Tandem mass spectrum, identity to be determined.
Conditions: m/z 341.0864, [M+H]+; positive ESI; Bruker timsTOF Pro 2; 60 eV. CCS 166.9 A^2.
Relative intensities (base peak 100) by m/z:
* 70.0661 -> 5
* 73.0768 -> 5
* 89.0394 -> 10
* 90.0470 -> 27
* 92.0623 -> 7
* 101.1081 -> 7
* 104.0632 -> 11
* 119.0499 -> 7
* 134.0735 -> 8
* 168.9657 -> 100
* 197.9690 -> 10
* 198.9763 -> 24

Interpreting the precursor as [M+H]+ gives M = 341.0864 - 1.0073, i.e. 340.0791 Da.
The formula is C15H21BrN2O2 (+1.4 ppm, RDBE 6).
Sub-formulas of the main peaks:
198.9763 C8H8BrO+, loss of C7H14N2O
197.9690 C8H7BrO+, loss of C7H15N2O
168.9657 C7H6Br+, loss of C8H16N2O2
134.0735 C9H10O+, loss of C6H12BrN2O
104.0632 C8H8+, loss of C7H14BrN2O2
90.0470 C7H6+, loss of C8H16BrN2O2
89.0394 C7H5+, loss of C8H17BrN2O2
Each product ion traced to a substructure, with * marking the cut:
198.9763 *Cc1cc(Br)ccc1OC
197.9690 *Cc1cc(Br)ccc1OC
168.9657 *Cc1cc(Br)ccc1*
134.0735 *CCc1cc(*)ccc1OC
Identity: 3-(5-bromo-2-methoxyphenyl)-N-methyl-N-(pyrrolidin-3-yl)propanamide, C15H21BrN2O2, structure COc1ccc(Br)cc1CCC(=O)N(C)C1CCNC1.
